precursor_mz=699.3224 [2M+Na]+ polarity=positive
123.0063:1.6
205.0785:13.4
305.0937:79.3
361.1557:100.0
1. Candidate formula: C17H26N2O3S
2. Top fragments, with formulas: 361.1557 C17H26N2NaO3S+, 205.0785 C11H13N2S+
3. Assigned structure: C(CC(=O)OC(C)(C)C)C(=O)N1CCC(c2nc(C)cs2)CC1
4. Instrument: Bruker timsTOF Pro 2
5. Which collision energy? stepped 20/40/60 eV
6. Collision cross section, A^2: 269.5
